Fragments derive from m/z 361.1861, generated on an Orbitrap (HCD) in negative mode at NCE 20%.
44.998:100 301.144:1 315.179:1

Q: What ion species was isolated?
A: [M+HCOO]-
Q: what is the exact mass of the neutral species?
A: 316.1886
Q: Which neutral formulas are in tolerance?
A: C17H29FO2S (+2.1 ppm), C16H28O6 (-2.2 ppm), C12H24F4N4O (-2.3 ppm), C9H25FN6O5 (+2.7 ppm), C14H28ClF3N2 (-4.5 ppm); 10 CHNOPSFCl formulas within 5 ppm
Q: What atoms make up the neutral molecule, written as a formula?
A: C16H28O6
Q: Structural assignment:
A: CC(C)=CC1C(COC2OC(CO)C(O)C(O)C2O)C1(C)C
